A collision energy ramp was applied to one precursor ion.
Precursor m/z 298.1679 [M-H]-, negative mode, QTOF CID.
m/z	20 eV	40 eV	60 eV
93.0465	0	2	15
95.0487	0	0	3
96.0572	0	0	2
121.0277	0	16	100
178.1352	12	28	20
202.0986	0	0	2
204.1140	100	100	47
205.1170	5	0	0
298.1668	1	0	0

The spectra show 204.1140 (C11H14N3O-) as the strongest signal at low energy, with 121.0277 (C5H3N3O-) taking its place at high energy.
Question: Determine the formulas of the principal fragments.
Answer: 204.1140 C11H14N3O-; 178.1352 C10H16N3-; 121.0277 C5H3N3O-; 93.0465 C5H5N2-
Question: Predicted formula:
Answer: C16H21N5O
Question: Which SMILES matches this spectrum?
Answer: O=C(Nc1cccnc1)Nc1cc(CC2CCCCC2)n[nH]1
